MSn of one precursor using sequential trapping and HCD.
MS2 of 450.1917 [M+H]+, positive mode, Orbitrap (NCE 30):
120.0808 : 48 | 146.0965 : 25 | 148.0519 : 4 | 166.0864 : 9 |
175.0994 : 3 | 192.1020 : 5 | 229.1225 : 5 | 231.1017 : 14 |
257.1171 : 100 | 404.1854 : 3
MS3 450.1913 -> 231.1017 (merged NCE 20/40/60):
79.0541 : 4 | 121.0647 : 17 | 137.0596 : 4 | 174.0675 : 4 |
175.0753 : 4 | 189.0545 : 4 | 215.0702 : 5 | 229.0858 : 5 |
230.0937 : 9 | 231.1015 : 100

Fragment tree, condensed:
C26H28NO6+ -(C12H13NO3)-> C14H15O3+
Q: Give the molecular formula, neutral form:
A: C26H27NO6
Q: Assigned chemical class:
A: Carboxylic acids and derivatives / Amino acids, peptides, and analogues
Q: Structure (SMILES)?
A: N(C(=O)C(C)Oc1ccc2c3c(c(=O)oc2c1C)CCCC3)C(Cc1ccccc1)C(=O)O
